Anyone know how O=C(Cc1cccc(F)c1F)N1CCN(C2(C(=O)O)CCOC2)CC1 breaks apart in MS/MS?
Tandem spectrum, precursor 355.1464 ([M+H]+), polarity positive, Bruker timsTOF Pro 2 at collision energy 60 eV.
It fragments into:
127.036 (100) (C7H5F2+); 84.069 (17) (C4H8N2+); 155.119 (15) (C8H15N2O+); 99.092 (11) (C5H11N2+); 87.092 (6) (C4H11N2+); 84.044 (5) (C4H6NO+); 112.076 (5) (C6H10NO+); 127.087 (5) (C6H11N2O+); 101.020 (4); 70.065 (3) (C4H8N+); 82.065 (3) (C5H8N+); 83.061 (3) (C4H7N2+)
Collision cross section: 176.3
